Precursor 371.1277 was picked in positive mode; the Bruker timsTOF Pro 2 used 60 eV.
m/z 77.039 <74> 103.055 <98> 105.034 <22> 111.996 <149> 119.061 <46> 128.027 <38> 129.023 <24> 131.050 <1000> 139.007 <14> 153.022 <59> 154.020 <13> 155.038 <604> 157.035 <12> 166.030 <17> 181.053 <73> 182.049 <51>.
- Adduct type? [M+H]+
- Molecular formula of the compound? C19H19ClN4O2
- Product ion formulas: 155.038 C7H8ClN2+, 131.050 C9H7O+, 111.996 C5H3ClN+
- Characteristic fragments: 77.039 = phenyl
- Compute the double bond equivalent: 12
- Chemical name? N-[(1-benzofuran-2-yl)methyl]-4-(5-chloropyridin-2-yl)piperazine-1-carboxamide
- Compound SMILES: O=C(NCc1cc2ccccc2o1)N1CCN(c2ccc(Cl)cn2)CC1
